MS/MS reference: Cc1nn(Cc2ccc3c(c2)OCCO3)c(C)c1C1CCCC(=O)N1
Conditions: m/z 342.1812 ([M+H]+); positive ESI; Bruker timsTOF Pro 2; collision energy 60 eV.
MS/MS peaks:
m/z  Int.  annotation
149.060  100  C9H9O2+
123.044  61  C7H7O2+
77.039  45  C6H5+
121.065  22  C8H9O+
105.034  22  C7H5O+
91.054  12  C7H7+
131.049  12  C9H7O+
93.070  10  C7H9+
103.054  10  C8H7+
Collision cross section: 189.1
